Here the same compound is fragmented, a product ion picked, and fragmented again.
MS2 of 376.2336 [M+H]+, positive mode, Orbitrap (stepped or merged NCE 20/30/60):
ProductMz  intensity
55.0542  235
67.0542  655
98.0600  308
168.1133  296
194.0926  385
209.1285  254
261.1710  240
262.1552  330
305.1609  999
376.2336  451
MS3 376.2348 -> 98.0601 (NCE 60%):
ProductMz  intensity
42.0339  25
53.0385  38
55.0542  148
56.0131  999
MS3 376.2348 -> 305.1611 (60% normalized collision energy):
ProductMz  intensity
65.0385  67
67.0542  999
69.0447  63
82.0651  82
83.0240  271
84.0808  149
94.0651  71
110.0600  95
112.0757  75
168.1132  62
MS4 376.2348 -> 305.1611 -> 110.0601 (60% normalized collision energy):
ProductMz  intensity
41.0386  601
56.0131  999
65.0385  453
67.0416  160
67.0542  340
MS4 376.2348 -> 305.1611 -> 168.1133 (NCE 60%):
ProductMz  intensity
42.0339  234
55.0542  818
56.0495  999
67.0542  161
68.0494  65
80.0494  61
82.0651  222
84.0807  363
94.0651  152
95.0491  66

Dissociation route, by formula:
C19H30N5O3+ -(C14H22N4O2)-> C5H8NO+
C19H30N5O3+ -(C4H9N)-> C15H21N4O3+ -(C9H13N3O2)-> C6H8NO+
C19H30N5O3+ -(C4H9N)-> C15H21N4O3+ -(C7H7NO2)-> C8H14N3O+
Formula: C19H29N5O3
Smiles: Cc1noc(C2CCN(C(=O)C3CCN(C(=O)N4CCCC4)CC3)CC2)n1
